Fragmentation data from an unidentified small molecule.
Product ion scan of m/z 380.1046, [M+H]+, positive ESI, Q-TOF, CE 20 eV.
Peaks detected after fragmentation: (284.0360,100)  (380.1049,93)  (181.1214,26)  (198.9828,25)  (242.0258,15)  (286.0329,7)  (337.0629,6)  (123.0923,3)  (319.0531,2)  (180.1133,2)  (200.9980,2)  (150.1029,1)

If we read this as [M+H]+, the neutral should be 380.1046 - 1.0073 = 379.0973 Da.
Mass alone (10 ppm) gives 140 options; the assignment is C17H19Cl2N5O, error +1.7 ppm, RDBE 10.
Reading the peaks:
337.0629 C15H15Cl2N4O+, loss of C2H5N
284.0360 C12H12Cl2N3O+, loss of C5H8N2
242.0258 C10H10Cl2N3+, loss of C7H10N2O
198.9828 C8H5Cl2N2+, loss of C9H15N3O
123.0923 C7H11N2+, loss of C10H9Cl2N3O
Substructures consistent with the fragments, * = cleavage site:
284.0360 *C1COCCN1Cc1cn2cc(Cl)cc(Cl)c2n1
242.0258 *CCN(*)Cc1cn2cc(Cl)cc(Cl)c2n1
198.9828 *Cc1cn2cc(Cl)cc(Cl)c2n1
123.0923 *CC(*)c1c(C)n[nH]c1C
Result: 4-({6,8-dichloroimidazo[1,2-a]pyridin-2-yl}methyl)-3-(3,5-dimethyl-1H-pyrazol-4-yl)morpholine | C17H19Cl2N5O | Cc1n[nH]c(C)c1C1COCCN1Cc1cn2cc(Cl)cc(Cl)c2n1
